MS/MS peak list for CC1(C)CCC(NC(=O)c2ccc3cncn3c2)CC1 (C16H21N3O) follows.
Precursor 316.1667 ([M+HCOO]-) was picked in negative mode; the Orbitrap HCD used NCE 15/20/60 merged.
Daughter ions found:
<peaks>
<Peak mz="316.1667" intensity="2"/>
<Peak mz="270.1611" intensity="54" assignment="C16H20N3O-"/>
<Peak mz="117.0455" intensity="31" assignment="C7H5N2-"/>
<Peak mz="44.9977" intensity="100"/>
</peaks>
